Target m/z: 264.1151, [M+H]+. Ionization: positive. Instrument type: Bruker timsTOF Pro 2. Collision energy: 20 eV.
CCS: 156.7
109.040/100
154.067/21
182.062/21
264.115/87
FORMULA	C13H14FN3O2
SMILES	COc1ccc(N(C)C(=O)c2cnn(C)c2)cc1F
